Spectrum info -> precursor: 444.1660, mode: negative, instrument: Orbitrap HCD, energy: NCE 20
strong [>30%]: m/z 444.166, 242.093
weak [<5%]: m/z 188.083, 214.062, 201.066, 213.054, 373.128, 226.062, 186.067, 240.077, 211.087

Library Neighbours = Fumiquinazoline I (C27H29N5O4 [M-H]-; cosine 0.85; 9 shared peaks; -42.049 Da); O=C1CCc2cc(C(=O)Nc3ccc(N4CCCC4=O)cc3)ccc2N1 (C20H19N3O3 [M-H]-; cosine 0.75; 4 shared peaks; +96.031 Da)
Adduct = [M-H]-
Formula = C24H23N5O4
Fragments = 242.093 C13H12N3O2-, 214.062 C11H8N3O2-, 188.083 C10H10N3O-
Rdbe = 16
Np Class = Alkaloids; Anthranilic acid alkaloids
Name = Fumiquinazoline a
Smiles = CC1NC2N(C1=O)c1ccccc1C2(O)CC1C(=O)NC(C)c2nc3ccccc3c(=O)n21
Reported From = Aspergillus fumigatus
